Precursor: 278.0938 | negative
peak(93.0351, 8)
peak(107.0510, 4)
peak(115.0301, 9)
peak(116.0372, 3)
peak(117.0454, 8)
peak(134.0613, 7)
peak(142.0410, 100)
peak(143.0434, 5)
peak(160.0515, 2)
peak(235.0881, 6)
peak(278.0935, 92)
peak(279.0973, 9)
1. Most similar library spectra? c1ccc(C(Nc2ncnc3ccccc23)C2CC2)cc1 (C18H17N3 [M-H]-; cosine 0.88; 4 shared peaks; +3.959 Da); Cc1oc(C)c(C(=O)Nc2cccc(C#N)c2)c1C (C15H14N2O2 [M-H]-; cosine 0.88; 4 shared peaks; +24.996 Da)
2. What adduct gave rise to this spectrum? [M-H]-
3. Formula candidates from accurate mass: C16H13N3O2 (+1.1 ppm), C9H13N9S (-1.4 ppm), C10H19Cl2N5 (-2.4 ppm), C9H10FN9O (+6.6 ppm); 26 CHNOPSFCl formulas within 10 ppm
4. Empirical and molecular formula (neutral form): C16H13N3O2
5. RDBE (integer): 12
6. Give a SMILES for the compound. O=C(NC1COc2ccccc21)c1ccc2[nH]cnc2c1
7. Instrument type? Bruker timsTOF Pro 2
8. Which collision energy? 20/40/60 eV combined
9. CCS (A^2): 169.6
